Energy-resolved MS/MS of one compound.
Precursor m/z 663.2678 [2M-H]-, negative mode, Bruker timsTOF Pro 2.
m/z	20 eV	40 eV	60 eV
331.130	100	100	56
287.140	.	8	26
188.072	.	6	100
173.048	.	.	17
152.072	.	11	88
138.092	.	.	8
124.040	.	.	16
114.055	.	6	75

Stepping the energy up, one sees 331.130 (C17H19N2O5-) lose its lead to 188.072 (C11H10NO2-).
Annotate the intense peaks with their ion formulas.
331.130 C17H19N2O5-, 287.140 C16H19N2O3-, 188.072 C11H10NO2-, 152.072 C8H10NO2-, 124.040 C6H6NO2-, 114.055 C5H8NO2-
Molecular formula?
C17H20N2O5
Output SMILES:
COc1ccc(N2CC(C(=O)N3CCCC3C(=O)O)CC2=O)cc1
